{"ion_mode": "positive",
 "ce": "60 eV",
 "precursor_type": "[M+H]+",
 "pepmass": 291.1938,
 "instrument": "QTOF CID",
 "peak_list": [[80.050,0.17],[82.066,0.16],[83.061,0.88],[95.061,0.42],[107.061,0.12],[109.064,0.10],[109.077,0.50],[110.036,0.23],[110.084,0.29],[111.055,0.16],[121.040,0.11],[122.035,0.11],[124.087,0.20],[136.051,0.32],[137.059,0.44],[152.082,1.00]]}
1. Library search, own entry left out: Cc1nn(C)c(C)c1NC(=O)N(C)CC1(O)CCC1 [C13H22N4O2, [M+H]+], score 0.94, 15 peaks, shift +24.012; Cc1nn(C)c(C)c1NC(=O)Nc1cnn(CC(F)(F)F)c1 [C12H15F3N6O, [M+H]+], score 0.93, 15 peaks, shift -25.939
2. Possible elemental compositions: C11H23FN6O2 (-0.4 ppm), C14H22N6O (+3.5 ppm), C15H27FO4 (-9.7 ppm); 13 CHNOPSFCl formulas within 10 ppm
3. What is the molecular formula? C14H22N6O
4. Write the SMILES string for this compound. Cc1nn(C)c(C)c1NC(=O)Nc1cnn(CC(C)C)c1
